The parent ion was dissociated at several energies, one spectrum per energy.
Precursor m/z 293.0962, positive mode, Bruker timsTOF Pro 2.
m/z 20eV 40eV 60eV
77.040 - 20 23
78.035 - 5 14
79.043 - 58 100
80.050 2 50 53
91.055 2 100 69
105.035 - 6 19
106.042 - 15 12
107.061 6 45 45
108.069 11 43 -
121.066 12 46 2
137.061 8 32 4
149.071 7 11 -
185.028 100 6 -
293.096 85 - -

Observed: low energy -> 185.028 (C8H9O3S+) base peak; high energy -> 79.043 (C5H5N+) base peak.
Determine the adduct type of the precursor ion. [M+H]+. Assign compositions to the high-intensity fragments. 185.028 C8H9O3S+; 121.066 C8H9O+; 108.069 C6H8N2+; 107.061 C6H7N2+; 106.042 C7H6O+; 105.035 C7H5O+; 91.055 C7H7+; 80.050 C5H6N+. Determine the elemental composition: C14H16N2O3S. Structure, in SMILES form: COc1ccc(S(=O)(=O)N(C)c2ccccn2)cc1C.
